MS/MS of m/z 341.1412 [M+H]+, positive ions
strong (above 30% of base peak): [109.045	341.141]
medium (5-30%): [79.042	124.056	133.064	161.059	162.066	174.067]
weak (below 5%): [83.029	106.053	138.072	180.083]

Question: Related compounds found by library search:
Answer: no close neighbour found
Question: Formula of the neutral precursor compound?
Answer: C18H17FN4O2
Question: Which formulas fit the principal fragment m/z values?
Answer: 162.066 C8H8N3O+; 161.059 C10H9O2+; 133.064 C9H9O+; 124.056 C7H7FN+; 109.045 C7H6F+
Question: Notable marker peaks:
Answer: 109.045 = fluorobenzyl
Question: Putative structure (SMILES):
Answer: CN(Cc1ccccc1F)C(=O)COc1cccc(-n2cncn2)c1
Question: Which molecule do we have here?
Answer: N-[(2-fluorophenyl)methyl]-N-methyl-2-[3-(1H-1,2,4-triazol-1-yl)phenoxy]acetamide
Question: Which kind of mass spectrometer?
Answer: Bruker timsTOF Pro 2
Question: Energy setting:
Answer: 20/40/60 eV combined
Question: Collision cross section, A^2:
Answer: 170.2
